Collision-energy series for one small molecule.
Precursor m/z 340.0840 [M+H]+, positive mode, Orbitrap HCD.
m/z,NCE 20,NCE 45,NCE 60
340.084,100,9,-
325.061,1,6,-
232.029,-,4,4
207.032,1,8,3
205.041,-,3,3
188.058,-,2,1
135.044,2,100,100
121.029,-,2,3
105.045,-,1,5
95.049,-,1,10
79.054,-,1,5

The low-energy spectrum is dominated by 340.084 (C18H15ClN3O2+), the high-energy spectrum by 135.044 (C8H7O2+).
1. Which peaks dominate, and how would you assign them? 135.044 C8H7O2+; 95.049 C6H7O+
2. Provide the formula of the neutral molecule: C18H14ClN3O2
3. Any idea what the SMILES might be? COc1ccccc1C(=O)Nc1cnc(-c2ccc(Cl)cc2)nc1
